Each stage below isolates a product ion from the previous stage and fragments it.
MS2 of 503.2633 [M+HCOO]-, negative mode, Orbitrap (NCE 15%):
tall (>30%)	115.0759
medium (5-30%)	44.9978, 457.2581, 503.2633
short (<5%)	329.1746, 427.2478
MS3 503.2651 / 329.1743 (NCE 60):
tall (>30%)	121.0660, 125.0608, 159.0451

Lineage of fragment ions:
C28H39O8-, minus C8H14O4 gives C20H25O4-
- Anyone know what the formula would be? C27H38O6
- Structure, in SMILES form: CC(C)(C)CC(=O)OCC(=O)C1(O)CCC2C3CCC4=CC(=O)C=CC4(C)C3C(O)CC21C
- Compound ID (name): prednisolone tebutate
